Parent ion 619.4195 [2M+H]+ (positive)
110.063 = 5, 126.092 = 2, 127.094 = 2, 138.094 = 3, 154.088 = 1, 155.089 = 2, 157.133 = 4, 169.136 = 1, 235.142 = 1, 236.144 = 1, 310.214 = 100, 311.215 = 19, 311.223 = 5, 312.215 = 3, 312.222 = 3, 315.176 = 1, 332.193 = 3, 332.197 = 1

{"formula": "C16H27N3O3", "fragments": "310.214 C16H28N3O3+, 157.133 C8H17N2O+", "smiles": "O=C(N1CCC2(CC1)CNCCO2)C12CNCC1CCOC2", "instrument": "Bruker timsTOF Pro 2", "collision_energy": "20/40/60 eV combined", "ccs": "261.0"}
